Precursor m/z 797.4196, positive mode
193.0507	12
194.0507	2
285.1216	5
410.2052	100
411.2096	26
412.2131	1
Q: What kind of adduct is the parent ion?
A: [2M+Na]+
Q: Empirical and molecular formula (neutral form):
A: C21H29N3O4
Q: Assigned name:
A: 4-[3-(1,3-dioxaindan-5-yl)propanoyl]-N-cyclohexylpiperazine-1-carboxamide
Q: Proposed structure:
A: O=C(CCc1ccc2c(c1)OCO2)N1CCN(C(=O)NC2CCCCC2)CC1
Q: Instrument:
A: Bruker timsTOF Pro 2
Q: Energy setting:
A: 60 eV
Q: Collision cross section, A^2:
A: 271.9
